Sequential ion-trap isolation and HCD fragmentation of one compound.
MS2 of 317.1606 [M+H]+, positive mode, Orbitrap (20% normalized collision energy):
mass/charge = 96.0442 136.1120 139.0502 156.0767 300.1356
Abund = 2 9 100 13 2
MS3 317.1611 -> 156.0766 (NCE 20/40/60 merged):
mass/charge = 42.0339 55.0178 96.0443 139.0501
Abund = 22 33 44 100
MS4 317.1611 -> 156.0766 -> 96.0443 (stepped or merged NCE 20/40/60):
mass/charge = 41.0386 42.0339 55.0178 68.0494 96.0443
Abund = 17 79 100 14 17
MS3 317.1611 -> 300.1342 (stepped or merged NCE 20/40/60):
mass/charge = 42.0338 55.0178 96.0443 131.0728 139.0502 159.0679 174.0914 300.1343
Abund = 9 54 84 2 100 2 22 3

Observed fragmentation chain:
C16H21N4O3+ -(C10H11NO)-> C6H10N3O2+ -(CH4N2O)-> C5H6NO+
C16H21N4O3+ -(H3N)-> C16H18N3O3+
formula: C16H20N4O3
smiles: CCc1ccc(NC(=O)NCc2cn(C)c(=O)[nH]c2=O)cc1C
